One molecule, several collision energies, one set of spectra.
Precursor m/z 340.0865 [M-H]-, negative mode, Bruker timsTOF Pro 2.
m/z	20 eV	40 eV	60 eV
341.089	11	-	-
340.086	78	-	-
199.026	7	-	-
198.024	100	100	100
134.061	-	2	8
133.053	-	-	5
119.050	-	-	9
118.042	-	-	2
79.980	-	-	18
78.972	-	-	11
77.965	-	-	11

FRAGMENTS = 198.024 C8H8NO3S-, 79.980 H2NO2S-, 78.972 HNO2S-, 77.965 NO2S-
FORMULA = C15H19NO6S
SMILES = O=C(O)C1(CNS(=O)(=O)c2ccc3c(c2)CCO3)CCOCC1
